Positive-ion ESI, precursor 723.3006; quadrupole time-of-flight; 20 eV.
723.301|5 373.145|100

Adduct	[2M+Na]+
Formula	C17H20F2N4O2
